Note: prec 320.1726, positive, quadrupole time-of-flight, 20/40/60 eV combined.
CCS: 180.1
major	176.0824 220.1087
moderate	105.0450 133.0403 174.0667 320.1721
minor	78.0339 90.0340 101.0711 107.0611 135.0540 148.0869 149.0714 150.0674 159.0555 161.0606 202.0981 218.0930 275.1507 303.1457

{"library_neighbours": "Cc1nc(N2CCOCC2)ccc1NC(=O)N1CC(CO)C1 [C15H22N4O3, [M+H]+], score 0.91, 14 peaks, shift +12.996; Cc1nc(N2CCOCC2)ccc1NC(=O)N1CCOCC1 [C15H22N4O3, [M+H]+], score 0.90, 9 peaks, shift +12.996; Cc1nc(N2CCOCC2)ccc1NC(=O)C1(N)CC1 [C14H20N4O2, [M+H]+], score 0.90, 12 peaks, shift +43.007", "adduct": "[M+H]+", "formula": "C15H21N5O3", "fragments": "303.1457 C15H19N4O3+; 220.1087 C11H14N3O2+; 176.0824 C9H10N3O+; 174.0667 C9H8N3O+; 148.0869 C8H10N3+; 133.0403 C7H5N2O+; 105.0450 C6H5N2+", "rdbe": "8", "groups": "amide, urea, pyridine, morpholine", "smiles": "Cc1nc(N2CCOCC2)ccc1NC(=O)NC1(C(N)=O)CC1"}
